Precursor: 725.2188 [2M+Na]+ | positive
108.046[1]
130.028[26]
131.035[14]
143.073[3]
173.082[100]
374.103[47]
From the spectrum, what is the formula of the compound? C17H21NO5S
Precursor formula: C34H42N2NaO10S2+
Annotated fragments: 374.103 C17H21NNaO5S+
Which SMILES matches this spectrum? CCCOc1ccccc1NS(=O)(=O)c1cc(OC)ccc1OC
Instrument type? Bruker timsTOF Pro 2
Energy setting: 60 eV
Collision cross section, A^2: 261.4
